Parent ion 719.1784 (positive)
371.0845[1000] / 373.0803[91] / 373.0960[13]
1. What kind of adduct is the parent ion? [2M+Na]+
2. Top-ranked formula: C17H17FN2O3S
3. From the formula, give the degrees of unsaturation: 10
4. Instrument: Bruker timsTOF Pro 2
5. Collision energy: 20 eV
6. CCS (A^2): 259.5
